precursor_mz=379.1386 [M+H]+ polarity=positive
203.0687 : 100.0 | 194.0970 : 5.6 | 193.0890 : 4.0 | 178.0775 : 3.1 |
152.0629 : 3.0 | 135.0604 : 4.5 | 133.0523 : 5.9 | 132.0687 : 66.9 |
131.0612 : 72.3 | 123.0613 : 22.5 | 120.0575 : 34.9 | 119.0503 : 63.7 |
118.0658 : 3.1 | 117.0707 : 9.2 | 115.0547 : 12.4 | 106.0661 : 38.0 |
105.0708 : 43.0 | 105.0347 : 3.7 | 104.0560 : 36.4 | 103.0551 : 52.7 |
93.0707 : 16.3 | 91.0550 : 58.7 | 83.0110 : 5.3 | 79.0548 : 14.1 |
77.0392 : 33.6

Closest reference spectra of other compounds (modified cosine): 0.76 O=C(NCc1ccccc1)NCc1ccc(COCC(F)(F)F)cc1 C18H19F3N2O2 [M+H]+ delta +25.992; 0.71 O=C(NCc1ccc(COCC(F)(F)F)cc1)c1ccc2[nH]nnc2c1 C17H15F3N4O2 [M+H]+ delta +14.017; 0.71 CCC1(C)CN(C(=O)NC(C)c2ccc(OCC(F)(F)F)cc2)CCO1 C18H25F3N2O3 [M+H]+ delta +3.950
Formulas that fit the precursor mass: C12H28ClN2O7P (-2.5 ppm), C18H17F3N4O2 (+2.5 ppm), C20H23FO4S (+3.2 ppm), C24H15FN4 (+8.6 ppm); 126 CHNOPSFCl formulas within 10 ppm
Formula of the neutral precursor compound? C18H17F3N4O2
Functional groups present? amide; benzene ring; trifluoromethyl
Compound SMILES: O=C(Cn1nnc2ccccc21)NCc1ccc(COCC(F)(F)F)cc1
Instrument: Bruker timsTOF Pro 2
CE: 60 eV
CCS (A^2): 173.0
